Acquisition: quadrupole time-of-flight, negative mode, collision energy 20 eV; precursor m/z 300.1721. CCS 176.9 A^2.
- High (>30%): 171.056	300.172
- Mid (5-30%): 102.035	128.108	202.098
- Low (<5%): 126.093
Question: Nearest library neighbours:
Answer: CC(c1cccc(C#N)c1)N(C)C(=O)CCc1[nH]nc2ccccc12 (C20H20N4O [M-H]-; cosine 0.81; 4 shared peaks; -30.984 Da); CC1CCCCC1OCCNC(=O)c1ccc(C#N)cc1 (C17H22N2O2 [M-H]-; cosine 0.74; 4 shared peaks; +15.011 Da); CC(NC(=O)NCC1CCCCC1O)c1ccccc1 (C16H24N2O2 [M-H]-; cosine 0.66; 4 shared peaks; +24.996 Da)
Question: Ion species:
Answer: [M-H]-
Question: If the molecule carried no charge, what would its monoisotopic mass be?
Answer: 301.1790
Question: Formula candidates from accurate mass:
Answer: C10H23N9S (-1.1 ppm), C17H23N3O2 (+1.2 ppm), C12H26F3N3S (-1.9 ppm), C12H23F4N3O (+5.5 ppm), C10H20FN9O (+6.3 ppm); 14 CHNOPSFCl formulas within 10 ppm
Question: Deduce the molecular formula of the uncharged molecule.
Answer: C17H23N3O2
Question: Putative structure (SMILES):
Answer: CC(NC(=O)N(C)CC1CCCC1O)c1cccc(C#N)c1
